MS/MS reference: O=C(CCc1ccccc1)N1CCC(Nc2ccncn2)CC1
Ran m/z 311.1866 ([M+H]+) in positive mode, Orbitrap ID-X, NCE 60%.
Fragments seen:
84.080 / 100, 96.055 / 67, 105.069 / 49, 56.049 / 27, 55.054 / 19, 91.054 / 7, 42.034 / 5, 108.055 / 4, 82.065 / 3, 69.044 / 3,
67.054 / 3
